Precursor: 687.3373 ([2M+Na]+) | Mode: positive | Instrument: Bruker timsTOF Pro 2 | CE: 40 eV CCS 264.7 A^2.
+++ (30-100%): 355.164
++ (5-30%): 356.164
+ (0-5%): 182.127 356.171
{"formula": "C18H24N2O4", "rdbe": "8"}
